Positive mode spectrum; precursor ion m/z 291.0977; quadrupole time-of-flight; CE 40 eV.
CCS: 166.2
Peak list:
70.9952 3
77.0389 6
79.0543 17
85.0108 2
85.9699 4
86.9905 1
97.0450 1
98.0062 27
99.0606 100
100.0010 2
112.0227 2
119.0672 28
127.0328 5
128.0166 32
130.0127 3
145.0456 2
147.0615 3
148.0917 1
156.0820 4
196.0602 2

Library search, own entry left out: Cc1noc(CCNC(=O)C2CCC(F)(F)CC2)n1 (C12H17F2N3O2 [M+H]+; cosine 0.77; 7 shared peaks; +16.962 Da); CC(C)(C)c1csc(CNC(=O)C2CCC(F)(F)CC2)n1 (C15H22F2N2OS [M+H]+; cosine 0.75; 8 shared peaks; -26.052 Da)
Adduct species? [M+H]+
Computed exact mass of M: 290.0901
Candidate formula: C12H16F2N2O2S
Formula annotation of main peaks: 156.0820 C8H11FNO+, 128.0166 C5H6NOS+, 127.0328 C5H7N2S+, 119.0672 C6H9F2+, 99.0606 C6H8F+, 98.0062 C4H4NS+, 79.0543 C6H7+, 77.0389 C6H5+
Top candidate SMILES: O=C(NCc1nc(CO)cs1)C1CCC(F)(F)CC1
